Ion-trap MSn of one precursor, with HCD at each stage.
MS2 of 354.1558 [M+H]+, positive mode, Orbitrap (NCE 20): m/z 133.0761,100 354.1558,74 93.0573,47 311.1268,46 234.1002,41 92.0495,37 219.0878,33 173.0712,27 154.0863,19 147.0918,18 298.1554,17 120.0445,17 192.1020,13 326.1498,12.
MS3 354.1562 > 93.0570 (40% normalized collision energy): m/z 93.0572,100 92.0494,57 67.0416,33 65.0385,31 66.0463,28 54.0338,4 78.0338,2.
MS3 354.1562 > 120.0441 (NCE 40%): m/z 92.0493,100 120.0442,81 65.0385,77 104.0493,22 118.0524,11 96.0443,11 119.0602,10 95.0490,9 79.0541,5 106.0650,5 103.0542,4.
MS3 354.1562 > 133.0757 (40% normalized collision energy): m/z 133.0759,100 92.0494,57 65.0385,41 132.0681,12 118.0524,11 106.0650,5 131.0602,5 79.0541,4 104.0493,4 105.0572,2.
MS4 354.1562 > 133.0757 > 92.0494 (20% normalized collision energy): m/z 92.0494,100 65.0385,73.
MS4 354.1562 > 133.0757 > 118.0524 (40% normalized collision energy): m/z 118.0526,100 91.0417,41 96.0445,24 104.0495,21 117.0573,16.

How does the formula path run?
C18H20N5O3+ -(C12H13N4O3)-> C6H7N+
C18H20N5O3+ -(C11H14N4O2)-> C7H6NO+
What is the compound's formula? C18H19N5O3. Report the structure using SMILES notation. COc1cc(NC(=O)c2nnn(Cc3ccncc3)c2C)cc(OC)c1.
